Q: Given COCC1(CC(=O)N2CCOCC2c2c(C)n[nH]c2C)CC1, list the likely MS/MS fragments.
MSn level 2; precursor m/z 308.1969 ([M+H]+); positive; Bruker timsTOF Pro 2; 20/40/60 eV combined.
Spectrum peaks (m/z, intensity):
67.0542|121
85.0649|260
86.0602|455
95.0493|219
99.0807|149
109.0764|93
110.0970|91
127.0757|387
136.0760|91
138.0919|999
139.0887|458
170.1182|612
182.1290|113
212.1286|144
276.1709|214
308.1965|92
Ion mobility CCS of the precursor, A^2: 169.7
